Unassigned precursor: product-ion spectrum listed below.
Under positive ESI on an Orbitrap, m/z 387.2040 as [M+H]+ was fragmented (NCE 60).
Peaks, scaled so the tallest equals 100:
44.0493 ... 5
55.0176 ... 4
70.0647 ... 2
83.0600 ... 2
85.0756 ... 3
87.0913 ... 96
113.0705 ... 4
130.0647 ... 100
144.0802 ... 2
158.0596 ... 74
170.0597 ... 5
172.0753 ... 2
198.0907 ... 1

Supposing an [M+H]+ ion, M works out to 387.2040 - 1.0073 = 386.1967 Da.
How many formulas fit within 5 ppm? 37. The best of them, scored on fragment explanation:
C13H26N10O2S +1.6 ppm, 98%
C18H23FN8O -3.0 ppm, 100%
C20H26N4O4 +3.4 ppm, 100%
Fragment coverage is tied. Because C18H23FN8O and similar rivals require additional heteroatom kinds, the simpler C20H26N4O4 is chosen (+3.4 ppm; RDBE 10).
Explaining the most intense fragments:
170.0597 C11H8NO+, loss of C9H19N3O3
130.0647 C9H8N+, loss of C11H19N3O4; indolylmethyl (quinolinium)
87.0913 C4H11N2+, loss of C16H16N2O4
55.0176 C3H3O+, loss of C17H24N4O3
44.0493 C2H6N+, loss of C18H21N3O4
In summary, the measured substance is COC(=O)C(C)NC(=O)N1CCN(C(=O)CCc2c[nH]c3ccccc23)CC1, of composition C20H26N4O4.
